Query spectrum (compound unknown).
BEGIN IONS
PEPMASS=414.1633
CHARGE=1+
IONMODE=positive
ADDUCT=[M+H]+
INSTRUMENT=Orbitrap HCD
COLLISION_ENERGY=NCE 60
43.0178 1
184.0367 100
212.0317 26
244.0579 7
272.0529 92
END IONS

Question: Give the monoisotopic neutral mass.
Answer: 413.1562
Question: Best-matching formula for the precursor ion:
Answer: C19H23F3N3O4+
Question: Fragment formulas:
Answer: 212.0317 C10H5F3NO+; 184.0367 C9H5F3N+
Question: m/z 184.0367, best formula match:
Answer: C9H5F3N+
Question: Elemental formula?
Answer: C19H22F3N3O4
Question: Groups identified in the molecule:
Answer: amide, methoxy, benzene ring, trifluoromethyl
Question: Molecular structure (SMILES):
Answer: COCCN(CC(=O)N(C)C)C(=O)c1nc(-c2cccc(C(F)(F)F)c2)oc1C
